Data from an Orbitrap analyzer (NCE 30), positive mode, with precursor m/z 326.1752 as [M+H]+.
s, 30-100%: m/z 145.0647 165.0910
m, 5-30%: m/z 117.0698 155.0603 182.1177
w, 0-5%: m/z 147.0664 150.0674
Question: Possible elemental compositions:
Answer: C20H23NO3 (+0.4 ppm), C13H23N7OS (-1.7 ppm), C15H24ClN5O (+3.0 ppm), C15H23F4NO2 (+4.4 ppm); 15 CHNOPSFCl formulas within 5 ppm
Question: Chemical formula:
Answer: C20H23NO3
Question: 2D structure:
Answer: COc1ccc(CCNC(=O)C2CC2c2ccccc2)cc1OC
